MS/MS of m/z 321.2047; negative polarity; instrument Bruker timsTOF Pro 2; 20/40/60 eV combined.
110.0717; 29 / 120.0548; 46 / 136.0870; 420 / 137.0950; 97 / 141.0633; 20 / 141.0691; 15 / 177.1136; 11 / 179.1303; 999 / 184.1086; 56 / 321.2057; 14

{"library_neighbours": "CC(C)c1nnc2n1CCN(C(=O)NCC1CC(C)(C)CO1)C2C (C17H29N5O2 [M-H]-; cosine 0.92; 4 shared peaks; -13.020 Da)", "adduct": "[M-H]-", "candidate_formulas": "C15H26N6O2 (+0.8 ppm), C20H31FS (-3.3 ppm), C17H35ClOS (+7.0 ppm), C16H35O2PS (+7.6 ppm), C15H31FN2O2S (+9.2 ppm); 18 CHNOPSFCl formulas within 10 ppm", "formula": "C15H26N6O2", "precursor_ion": "C15H25N6O2-", "smiles": "CC(NC(=O)N1CCn2c(C(C)C)nnc2C1C)C(=O)N(C)C"}
